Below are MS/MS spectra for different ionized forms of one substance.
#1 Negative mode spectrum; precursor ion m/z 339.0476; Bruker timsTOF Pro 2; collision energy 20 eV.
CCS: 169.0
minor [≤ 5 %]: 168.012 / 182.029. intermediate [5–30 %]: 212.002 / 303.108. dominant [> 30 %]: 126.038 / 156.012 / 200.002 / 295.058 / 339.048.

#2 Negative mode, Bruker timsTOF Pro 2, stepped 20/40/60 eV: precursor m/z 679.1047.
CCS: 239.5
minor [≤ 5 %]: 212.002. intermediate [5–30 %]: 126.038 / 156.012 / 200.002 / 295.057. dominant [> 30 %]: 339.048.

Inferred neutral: 340.0549 from 339.0476 as [M-H]-, 340.0560 from 679.1047 as [2M-H]-
1. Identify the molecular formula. C14H16N2O4S2
2. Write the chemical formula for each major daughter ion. from the [2M-H]- precursor, 339.048 C14H15N2O4S2-; 212.002 C8H6NO4S-; 200.002 C7H6NO4S-; 156.012 C6H6NO2S-; 126.038 C6H8NS-
3. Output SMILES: CCc1cnc(CCNS(=O)(=O)c2cccc(C(=O)O)c2)s1
4. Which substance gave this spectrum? 3-{[2-(5-ethyl-1,3-thiazol-2-yl)ethyl]sulfamoyl}benzoic acid
